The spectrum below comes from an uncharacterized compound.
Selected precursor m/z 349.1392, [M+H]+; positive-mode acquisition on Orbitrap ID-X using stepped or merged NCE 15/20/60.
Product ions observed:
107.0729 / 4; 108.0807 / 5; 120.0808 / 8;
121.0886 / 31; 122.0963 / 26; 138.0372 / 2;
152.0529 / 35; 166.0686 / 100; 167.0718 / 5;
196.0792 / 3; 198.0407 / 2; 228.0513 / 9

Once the [M+H]+ adduct is accounted for, M = 349.1392 - 1.0073 = 348.1319 Da.
Within 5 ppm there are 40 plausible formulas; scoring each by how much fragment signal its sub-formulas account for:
C15H22F2N2O3S 0.0 ppm, 93%
C11H21FN8S2 +1.3 ppm, 93%
C10H20N8O4S -2.6 ppm, 94%
C18H24N2OS2 -3.1 ppm, 98%
C10H17FN8O5 +3.8 ppm, 94%
Given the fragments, C18H24N2OS2 is the most plausible formula (-3.1 ppm; RDBE 8).
Annotated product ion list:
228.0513 C10H14NOS2+, loss of C8H11N
166.0686 C9H12NS+, loss of C9H13NOS
152.0529 C8H10NS+, loss of C10H15NOS
122.0963 C8H12N+, loss of C10H13NOS2
121.0886 C8H11N+, loss of C10H14NOS2
120.0808 C8H10N+, loss of C10H15NOS2
108.0807 C7H10N+, loss of C11H15NOS2
Spectrum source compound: C(OCSc1ccc(N(C)C)cc1)Sc1ccc(N(C)C)cc1, C18H24N2OS2.
